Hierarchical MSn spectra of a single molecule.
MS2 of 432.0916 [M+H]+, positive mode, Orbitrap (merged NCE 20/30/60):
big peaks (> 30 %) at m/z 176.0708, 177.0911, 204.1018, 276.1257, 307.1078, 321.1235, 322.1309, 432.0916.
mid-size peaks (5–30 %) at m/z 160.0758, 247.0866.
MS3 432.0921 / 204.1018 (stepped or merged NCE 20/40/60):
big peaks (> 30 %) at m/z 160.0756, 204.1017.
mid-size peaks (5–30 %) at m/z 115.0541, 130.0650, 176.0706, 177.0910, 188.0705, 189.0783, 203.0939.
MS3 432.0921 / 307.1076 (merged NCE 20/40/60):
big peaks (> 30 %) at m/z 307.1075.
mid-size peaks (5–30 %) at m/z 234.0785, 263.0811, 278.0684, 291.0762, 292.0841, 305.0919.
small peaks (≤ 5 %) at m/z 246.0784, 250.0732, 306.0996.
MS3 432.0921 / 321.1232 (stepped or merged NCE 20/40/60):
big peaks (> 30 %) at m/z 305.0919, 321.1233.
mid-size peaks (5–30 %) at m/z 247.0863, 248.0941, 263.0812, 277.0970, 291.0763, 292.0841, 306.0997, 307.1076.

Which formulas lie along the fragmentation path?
C20H23BrN3O3+, minus C8H9BrN2O gives C12H14NO2+
C20H23BrN3O3+, minus C2H8BrN gives C18H15N2O3+
C20H23BrN3O3+, minus CH6BrN gives C19H17N2O3+
What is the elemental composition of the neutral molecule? C20H22BrN3O3
Enter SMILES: CNC(=O)N1N=C(c2ccc(Br)cc2)c2cc(OC)c(OC)cc2CC1C
